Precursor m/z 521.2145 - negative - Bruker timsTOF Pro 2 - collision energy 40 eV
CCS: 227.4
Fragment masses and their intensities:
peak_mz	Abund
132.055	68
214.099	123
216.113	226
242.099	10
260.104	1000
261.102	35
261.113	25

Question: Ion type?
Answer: [2M-H]-
Question: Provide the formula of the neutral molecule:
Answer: C13H15N3O3
Question: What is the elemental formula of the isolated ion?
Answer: C26H29N6O6-
Question: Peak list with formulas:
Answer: 260.104 C13H14N3O3-; 216.113 C12H14N3O-; 214.099 C12H12N3O-; 132.055 C7H6N3-
Question: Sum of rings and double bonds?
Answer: 8
Question: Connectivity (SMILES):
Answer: N#Cc1ccc(N2CCCC(O)(C(=O)O)C2)nc1C
